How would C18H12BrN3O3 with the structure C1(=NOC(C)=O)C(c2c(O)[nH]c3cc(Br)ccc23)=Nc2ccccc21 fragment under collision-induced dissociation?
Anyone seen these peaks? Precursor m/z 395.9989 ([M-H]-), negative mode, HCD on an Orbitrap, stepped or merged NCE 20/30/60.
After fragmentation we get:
MZ        INTENSITY ion
=============================
78.918    100       Br-
309.997   49        C15H9BrN3-
323.988   37
